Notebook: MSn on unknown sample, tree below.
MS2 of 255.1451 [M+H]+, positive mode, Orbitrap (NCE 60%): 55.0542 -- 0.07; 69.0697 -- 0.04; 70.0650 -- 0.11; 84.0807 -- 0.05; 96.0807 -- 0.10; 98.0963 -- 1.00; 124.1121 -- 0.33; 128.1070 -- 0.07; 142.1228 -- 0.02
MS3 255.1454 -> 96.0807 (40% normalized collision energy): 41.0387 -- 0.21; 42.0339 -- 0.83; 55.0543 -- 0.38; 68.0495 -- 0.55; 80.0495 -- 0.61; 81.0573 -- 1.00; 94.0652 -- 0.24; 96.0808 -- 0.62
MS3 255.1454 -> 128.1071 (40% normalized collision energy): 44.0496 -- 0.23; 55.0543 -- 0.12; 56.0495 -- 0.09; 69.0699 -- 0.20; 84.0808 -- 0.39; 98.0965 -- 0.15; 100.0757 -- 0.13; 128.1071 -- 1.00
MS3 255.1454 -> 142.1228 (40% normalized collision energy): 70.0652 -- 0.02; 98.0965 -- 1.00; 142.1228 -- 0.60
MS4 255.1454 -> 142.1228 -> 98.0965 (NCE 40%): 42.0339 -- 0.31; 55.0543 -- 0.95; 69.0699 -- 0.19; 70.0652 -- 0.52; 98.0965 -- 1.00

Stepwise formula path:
C11H19N4O3+ -(C5H9N3O3)-> C6H10N+
C11H19N4O3+ -(C4H5N3O2)-> C7H14NO+
C11H19N4O3+ -(C3H3N3O2)-> C8H16NO+ -(C2H4O)-> C6H12N+
Question: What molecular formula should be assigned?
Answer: C11H18N4O3
Question: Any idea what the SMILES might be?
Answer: O=[N+]([O-])c1nccn1CC(O)CN1CCCCC1
Question: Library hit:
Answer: Pimonidazole
